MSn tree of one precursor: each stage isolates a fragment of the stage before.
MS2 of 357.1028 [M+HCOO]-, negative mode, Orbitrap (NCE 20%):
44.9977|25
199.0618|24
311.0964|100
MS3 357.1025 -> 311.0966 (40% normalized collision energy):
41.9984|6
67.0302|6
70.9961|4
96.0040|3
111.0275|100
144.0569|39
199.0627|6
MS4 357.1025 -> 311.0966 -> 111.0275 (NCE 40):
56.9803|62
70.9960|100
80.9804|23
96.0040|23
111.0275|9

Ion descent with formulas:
C17H17N4O3S- -(CH2O2)-> C16H15N4OS- -(C10H8N4O)-> C6H7S-
FORMULA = C16H16N4OS
SMILES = Cc1cc(C(=O)NCc2ccc(-n3ccnc3)nc2)sc1C
